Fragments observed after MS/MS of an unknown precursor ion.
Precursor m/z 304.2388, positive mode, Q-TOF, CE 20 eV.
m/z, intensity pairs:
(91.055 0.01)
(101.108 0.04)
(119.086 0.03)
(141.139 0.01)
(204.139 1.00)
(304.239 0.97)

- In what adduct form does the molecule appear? [M+H]+
- Calc. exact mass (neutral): 303.2311
- Precursor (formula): C18H30N3O+
- Fragment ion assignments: 204.139 C13H18NO+; 119.086 C9H11+; 101.108 C5H13N2+
- Which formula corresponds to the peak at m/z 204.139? C13H18NO+
- Loss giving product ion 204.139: C5H12N2
- Molecular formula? C18H29N3O
- how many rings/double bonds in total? 6
- Substructures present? amide, tertiary amine, benzene ring, piperazine
- Inferred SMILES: C1CN(C)CCN1C(C)CNC(=O)C(CC)c1ccccc1
